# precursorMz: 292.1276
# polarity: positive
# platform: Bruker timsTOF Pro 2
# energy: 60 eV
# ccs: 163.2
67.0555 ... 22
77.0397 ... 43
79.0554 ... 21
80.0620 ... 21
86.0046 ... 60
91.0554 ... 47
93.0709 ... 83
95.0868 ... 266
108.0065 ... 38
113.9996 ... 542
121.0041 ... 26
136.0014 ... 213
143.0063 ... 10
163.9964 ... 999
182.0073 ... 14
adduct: [M+H]+
formula: C12H16F3N3O2
name: N-[(1-aminocyclohexyl)methyl]-5-(trifluoromethyl)-1,3-oxazole-4-carboxamide
smiles: NC1(CNC(=O)c2ncoc2C(F)(F)F)CCCCC1
